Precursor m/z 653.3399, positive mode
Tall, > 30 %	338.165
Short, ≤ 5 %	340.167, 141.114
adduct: [2M+Na]+
formula: C18H22FN3O
instrument: Bruker timsTOF Pro 2
collision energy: 20/40/60 eV combined
ccs: 244.9
